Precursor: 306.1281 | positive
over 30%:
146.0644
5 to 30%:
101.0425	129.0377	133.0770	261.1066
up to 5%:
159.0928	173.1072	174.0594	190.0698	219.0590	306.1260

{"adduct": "[M+H]+", "candidate_formulas": "C7H21ClFN7OS (+2.4 ppm), C15H19N3O2S (+3.4 ppm), C9H21F2N3O4S (-4.1 ppm), C12H23ClF3NS (+5.4 ppm); 42 CHNOPSFCl formulas within 10 ppm", "formula": "C15H19N3O2S", "fragments": "261.1066 C14H17N2OS+, 146.0644 C6H12NOS+, 133.0770 C8H9N2+, 129.0377 C6H9OS+, 101.0425 C5H9S+", "smiles": "CCC(SC(C)c1nc(-c2ccccc2C)no1)C(N)=O", "instrument": "Bruker timsTOF Pro 2", "collision_energy": "20 eV"}
